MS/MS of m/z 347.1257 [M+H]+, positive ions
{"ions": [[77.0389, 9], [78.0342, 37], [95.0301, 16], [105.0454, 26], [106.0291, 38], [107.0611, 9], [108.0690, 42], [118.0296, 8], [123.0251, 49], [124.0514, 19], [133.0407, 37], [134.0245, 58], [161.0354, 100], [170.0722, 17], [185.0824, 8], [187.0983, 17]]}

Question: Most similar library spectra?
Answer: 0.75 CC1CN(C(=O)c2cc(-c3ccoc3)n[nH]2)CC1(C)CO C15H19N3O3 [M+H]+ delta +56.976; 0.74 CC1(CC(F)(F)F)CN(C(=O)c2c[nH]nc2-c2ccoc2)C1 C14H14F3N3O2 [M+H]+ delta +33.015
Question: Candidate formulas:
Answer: C18H14N6O2 (+1.7 ppm), C10H18N8O4S (+3.6 ppm), C23H16F2O (+4.3 ppm), C14H20ClFN4O3 (-6.9 ppm); 89 CHNOPSFCl formulas within 10 ppm
Question: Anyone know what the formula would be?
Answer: C18H14N6O2
Question: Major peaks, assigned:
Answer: 161.0354 C8H5N2O2+, 133.0407 C7H5N2O+, 108.0690 C6H8N2+
Question: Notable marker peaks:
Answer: 77.0389 = phenyl
Question: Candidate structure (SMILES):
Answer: O=C(Nc1ccc(Nc2ncccn2)cc1)c1cn[nH]c1-c1ccco1
Question: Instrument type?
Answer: Bruker timsTOF Pro 2
Question: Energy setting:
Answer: 60 eV
Question: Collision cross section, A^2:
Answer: 190.6
